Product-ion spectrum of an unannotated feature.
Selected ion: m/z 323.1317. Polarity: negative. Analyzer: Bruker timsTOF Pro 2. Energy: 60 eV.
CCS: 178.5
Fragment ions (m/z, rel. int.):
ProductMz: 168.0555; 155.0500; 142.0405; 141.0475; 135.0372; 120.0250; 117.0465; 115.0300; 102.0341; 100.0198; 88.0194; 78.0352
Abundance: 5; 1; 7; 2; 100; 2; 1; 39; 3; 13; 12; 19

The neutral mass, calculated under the [M-H]- assumption, is 323.1317 + 1.0073 = 324.1390 Da.
Mass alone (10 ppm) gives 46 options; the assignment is C18H17FN4O, error +1.0 ppm, RDBE 12.
Fragment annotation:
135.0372 C7H4FN2-, loss of C11H12N2O
115.0300 C7H3N2-, loss of C11H13FN2O
100.0198 C7H2N-, loss of C11H14FN3O
88.0194 C6H2N-, loss of C12H14FN3O
78.0352 C5H4N-, loss of C13H12FN3O
Final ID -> N#Cc1ccc(N2CCCC(NC(=O)c3cccnc3)C2)c(F)c1 | C18H17FN4O
